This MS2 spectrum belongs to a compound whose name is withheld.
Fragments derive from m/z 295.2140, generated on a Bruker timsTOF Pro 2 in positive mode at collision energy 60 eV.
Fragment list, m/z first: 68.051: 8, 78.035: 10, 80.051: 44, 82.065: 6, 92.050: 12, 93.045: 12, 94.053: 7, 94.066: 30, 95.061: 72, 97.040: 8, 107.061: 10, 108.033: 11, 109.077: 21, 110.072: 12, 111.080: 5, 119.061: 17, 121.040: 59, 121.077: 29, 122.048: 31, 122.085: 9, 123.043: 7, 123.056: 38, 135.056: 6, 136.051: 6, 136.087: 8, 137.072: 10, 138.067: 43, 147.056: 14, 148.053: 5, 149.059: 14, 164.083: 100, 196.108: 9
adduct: [M+H]+
formula: C15H26N4O2
smiles: COCCn1nc(C)c(NC(=O)NC2CCCCC2)c1C
